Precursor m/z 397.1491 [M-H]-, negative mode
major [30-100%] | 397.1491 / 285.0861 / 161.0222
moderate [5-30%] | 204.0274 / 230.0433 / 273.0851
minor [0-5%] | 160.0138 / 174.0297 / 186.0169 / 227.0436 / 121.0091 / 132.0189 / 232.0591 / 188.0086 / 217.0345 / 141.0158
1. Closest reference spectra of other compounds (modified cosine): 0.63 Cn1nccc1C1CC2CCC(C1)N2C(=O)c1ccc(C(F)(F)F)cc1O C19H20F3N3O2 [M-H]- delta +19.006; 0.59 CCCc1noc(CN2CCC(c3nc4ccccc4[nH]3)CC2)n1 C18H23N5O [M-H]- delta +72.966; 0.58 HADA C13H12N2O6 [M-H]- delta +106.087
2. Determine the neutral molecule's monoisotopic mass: 398.1566
3. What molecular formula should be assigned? C18H21F3N4O3
4. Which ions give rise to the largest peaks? 285.0861 C13H12F3N2O2-, 204.0274 C8H5F3NO2-, 161.0222 C7H4F3O-
5. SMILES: CC(C)c1noc(CN2CCN(C(=O)c3ccc(C(F)(F)F)cc3O)CC2)n1
6. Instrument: Bruker timsTOF Pro 2
7. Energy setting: 20/40/60 eV combined
8. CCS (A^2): 198.9
